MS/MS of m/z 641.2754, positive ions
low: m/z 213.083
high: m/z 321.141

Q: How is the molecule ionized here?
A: [2M+H]+
Q: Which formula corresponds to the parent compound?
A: C17H18F2N2O2
Q: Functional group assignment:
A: methoxy; urea; benzene ring; aryl fluoride
Q: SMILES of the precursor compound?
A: C(C)(NC(=O)NCc1ccc(OC)cc1)c1ccc(F)cc1F
Q: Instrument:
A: Bruker timsTOF Pro 2
Q: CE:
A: 20 eV
Q: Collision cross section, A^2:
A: 246.1
